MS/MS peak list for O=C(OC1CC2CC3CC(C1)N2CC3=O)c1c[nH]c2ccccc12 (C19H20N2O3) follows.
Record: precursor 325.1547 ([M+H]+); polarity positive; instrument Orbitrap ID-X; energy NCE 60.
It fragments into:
68.0491 134 C4H6N+
79.0539 108 C6H7+
80.0491 30 C5H6N+
91.0538 40 C7H7+
94.0648 39 C6H8N+
96.0440 382 C5H6NO+
97.0519 188 C5H7NO+
107.0852 53 C8H11+
136.1118 92 C9H14N+
144.0441 193 C9H6NO+
164.1067 999 C10H14NO+
182.1174 66 C10H16NO2+
